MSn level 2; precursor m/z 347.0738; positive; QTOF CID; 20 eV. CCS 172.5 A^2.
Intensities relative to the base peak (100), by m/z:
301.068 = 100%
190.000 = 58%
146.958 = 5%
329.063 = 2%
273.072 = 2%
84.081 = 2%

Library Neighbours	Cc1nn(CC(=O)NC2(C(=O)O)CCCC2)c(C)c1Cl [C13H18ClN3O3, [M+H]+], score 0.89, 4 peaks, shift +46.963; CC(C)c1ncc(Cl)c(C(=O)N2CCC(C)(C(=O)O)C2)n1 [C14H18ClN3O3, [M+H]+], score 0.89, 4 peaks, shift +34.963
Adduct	[M+H]+
Formula	C13H18N2O5S2
Fragments	301.068 C12H17N2O3S2+, 190.000 C6H8NO2S2+, 146.958 C4H3O2S2+
Neutral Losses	CH2O2 (formic acid (or H2O + CO)) to 301.068
Smiles	CN(CC(=O)NC1(C(=O)O)CCCC1)S(=O)(=O)c1cccs1
